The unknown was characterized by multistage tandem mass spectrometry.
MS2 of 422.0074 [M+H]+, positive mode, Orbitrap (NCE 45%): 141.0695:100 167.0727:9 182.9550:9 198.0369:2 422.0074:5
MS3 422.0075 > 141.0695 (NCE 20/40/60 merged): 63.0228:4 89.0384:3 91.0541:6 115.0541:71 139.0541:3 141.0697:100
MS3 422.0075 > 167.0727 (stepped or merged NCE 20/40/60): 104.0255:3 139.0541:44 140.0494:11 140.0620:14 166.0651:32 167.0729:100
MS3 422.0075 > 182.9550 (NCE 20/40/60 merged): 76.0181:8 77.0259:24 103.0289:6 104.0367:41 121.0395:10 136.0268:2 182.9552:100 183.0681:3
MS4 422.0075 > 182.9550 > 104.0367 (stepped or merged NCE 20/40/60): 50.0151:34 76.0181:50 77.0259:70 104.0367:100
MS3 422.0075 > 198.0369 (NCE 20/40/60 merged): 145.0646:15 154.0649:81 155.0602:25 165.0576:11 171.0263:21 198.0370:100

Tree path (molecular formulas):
C19H13BrN5S+ -(C8H4BrN5S)-> C11H9+
What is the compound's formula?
C19H12BrN5S
Structure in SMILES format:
Brc1cncc(-c2nnc3sc(Cc4cccc5ccccc45)nn23)c1
Name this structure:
3-(5-bromo-3-pyridinyl)-6-(1-naphthylmethyl)[1,2,4]triazolo[3,4-b][1,3,4]thiadiazole
